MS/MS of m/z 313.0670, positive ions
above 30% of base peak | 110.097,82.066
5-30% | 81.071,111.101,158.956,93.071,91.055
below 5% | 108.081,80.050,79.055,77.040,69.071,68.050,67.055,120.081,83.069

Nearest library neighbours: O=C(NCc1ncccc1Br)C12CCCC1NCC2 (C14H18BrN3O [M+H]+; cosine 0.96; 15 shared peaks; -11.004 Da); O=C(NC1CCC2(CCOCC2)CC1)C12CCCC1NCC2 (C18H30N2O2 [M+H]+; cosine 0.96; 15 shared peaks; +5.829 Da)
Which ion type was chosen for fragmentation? [M+H]+
Formula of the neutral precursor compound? C12H17BrN4O
Give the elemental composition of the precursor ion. C12H18BrN4O+
Top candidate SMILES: C12(C(=O)NCc3[nH]ncc3Br)CCCC1NCC2
Which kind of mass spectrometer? Bruker timsTOF Pro 2
Collision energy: 60 eV
Collision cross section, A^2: 168.5
